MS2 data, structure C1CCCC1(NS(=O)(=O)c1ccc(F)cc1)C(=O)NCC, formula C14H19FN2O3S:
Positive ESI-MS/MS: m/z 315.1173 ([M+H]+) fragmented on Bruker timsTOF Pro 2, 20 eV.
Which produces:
strong: 84.081 [C5H10N+],140.108 [C8H14NO+],242.065 [C11H13FNO2S+]
medium: 72.044 [C3H6NO+],269.112 [C13H18FN2OS+],315.118 [C14H20FN2O3S+]
